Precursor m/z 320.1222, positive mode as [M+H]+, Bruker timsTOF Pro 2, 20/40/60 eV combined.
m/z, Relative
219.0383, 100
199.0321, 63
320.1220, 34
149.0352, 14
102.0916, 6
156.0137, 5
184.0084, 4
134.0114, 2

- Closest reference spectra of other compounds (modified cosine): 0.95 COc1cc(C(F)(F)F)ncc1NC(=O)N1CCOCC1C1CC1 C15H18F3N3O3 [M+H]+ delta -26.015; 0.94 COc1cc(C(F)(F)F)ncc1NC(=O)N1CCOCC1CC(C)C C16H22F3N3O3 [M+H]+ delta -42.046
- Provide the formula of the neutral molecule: C13H16F3N3O3
- Give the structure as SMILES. COc1cc(C(F)(F)F)ncc1NC(=O)N1CCOCC1C
